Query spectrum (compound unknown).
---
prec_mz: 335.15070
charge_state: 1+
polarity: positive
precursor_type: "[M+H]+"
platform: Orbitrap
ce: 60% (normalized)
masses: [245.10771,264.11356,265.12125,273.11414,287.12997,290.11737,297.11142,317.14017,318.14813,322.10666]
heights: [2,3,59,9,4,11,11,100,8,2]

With [M+H]+ as the ion type, we get M = 335.15070 - 1.0073 = 334.1434.
Mass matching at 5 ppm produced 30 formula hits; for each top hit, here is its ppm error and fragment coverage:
C12H23F4N2O2P +0.3 ppm, 94%
C10H20FN8O2P +1.0 ppm, 94%
C19H18N4O2 +1.3 ppm, 94%
C11H19F5N4O2 +1.8 ppm, 94%
C9H16F2N10O2 +2.5 ppm, 92%
Tie-break: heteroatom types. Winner C19H18N4O2 (+1.3 ppm, RDBE 13); runner-up C11H19F5N4O2 needs more element kinds.
Main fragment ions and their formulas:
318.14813 C19H18N4O+, loss of HO
317.14017 C19H17N4O+, loss of water (H2O)
287.12997 C18H15N4+, loss of CH4O2
273.11414 C17H13N4+, loss of C2H6O2
Final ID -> c1c(-c2ccc3c(c2)CCC3=NO)c(-c2ccncc2)nn1CCO | C19H18N4O2
Positional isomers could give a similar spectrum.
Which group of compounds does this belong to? Benzenoids / Indanes
